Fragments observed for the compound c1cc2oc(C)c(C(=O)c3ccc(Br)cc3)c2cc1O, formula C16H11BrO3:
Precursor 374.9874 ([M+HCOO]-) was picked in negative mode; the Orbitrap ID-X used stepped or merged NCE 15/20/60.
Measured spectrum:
| m/z | Abund | annotation |
| --- | --- | --- |
| 328.9818 | 100 | C16H10BrO3- |
| 78.9182 | 99 | Br- |
| 44.9976 | 53 |  |
